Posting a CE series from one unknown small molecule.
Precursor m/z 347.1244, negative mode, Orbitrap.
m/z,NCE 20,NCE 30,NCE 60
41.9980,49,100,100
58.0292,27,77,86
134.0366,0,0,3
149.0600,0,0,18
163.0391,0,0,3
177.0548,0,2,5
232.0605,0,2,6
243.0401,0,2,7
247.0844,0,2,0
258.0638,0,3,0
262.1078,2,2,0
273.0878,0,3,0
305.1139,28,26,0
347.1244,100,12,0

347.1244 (C17H19N2O6-) dominates at low energy and 41.9980 (CNO-) at high energy.
Give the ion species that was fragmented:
[M-H]-
Molecular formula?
C17H20N2O6
Can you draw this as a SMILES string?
c1cc(OC)c(OC)cc1C1C(C(=O)OC)=C(C)NC(=O)N1C(C)=O
